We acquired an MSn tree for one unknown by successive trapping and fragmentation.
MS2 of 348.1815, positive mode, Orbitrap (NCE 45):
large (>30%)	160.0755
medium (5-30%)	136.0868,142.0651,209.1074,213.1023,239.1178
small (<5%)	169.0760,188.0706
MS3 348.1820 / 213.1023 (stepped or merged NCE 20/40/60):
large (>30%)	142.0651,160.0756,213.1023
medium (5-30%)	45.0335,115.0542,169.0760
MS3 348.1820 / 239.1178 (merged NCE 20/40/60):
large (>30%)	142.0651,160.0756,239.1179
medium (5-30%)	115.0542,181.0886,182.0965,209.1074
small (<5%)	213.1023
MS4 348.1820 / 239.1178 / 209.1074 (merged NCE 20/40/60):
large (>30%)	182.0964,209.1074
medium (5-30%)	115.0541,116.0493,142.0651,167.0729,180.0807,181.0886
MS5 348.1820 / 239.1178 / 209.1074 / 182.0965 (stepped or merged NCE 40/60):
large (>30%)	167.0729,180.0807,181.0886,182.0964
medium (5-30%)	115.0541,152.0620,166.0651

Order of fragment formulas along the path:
C20H22N5O+, minus C7H9N3 gives C13H13N2O+
C20H22N5O+, minus C5H7N3 gives C15H15N2O+, minus CH2O gives C14H13N2+, minus CHN gives C13H12N+
Which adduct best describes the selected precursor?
[M+H]+
State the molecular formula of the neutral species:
C20H21N5O
Please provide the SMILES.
Cc1ccc2nc(C(=O)N3CCN(c4ccnc(C)n4)CC3)ccc2c1
